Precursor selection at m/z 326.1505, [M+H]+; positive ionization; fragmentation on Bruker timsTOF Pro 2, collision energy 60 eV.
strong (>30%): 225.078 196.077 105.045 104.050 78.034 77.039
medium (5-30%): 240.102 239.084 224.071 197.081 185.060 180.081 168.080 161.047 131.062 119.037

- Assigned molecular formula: C18H19N3O3
- Predicted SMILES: CCN1C(=O)NC2CC1(c1cccnc1)Oc1c(OC)cccc12
